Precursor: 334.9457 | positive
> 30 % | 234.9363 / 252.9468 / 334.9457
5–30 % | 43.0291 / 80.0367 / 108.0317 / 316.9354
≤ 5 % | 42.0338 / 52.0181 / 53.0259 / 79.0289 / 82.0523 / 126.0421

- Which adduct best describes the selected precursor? [M+H]+
- Formula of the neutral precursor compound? C8H7IN4OS
- Identify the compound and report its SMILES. Cn1cc(I)c(C(=O)Nc2nccs2)n1
- Instrument: Orbitrap ID-X, MSn scans merged into one pseudo-MS2
- Which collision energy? NCE 20/30/40/60 merged
